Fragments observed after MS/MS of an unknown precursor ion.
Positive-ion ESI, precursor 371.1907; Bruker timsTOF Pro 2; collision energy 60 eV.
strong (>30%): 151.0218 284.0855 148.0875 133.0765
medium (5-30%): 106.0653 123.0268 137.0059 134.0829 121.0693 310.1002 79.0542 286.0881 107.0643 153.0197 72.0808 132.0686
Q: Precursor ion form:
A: [M+H]+
Q: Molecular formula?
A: C20H26N4OS
Q: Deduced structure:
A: CCN1CCN(c2ccc(CNC(=O)c3ccc(SC)cc3)cn2)CC1
Q: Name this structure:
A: N-{[6-(4-ethylpiperazin-1-yl)pyridin-3-yl]methyl}-4-(methylsulfanyl)benzamide
